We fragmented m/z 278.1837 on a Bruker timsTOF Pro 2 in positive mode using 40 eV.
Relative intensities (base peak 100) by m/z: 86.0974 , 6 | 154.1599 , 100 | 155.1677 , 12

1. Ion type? [M+Na]+
2. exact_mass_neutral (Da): 255.1947
3. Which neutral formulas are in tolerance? C13H25N3O2 (-0.8 ppm), C11H24F3N3 (+8.8 ppm), C9H21N9 (+9.7 ppm)
4. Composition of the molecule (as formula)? C13H25N3O2
5. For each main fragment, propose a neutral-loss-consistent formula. 155.1677 C10H21N+, 154.1599 C10H20N+, 86.0974 C5H12N+
6. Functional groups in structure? amide, imide, tertiary amine, urea
7. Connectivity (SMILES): CCCC1CCCN(CCC(=O)NC(N)=O)CC1
